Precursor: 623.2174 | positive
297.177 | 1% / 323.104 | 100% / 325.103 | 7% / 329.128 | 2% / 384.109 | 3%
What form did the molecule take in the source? [2M+Na]+
Formula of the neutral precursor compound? C13H20N2O4S
MS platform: Bruker timsTOF Pro 2
Which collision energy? 40 eV
Collision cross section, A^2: 238.6
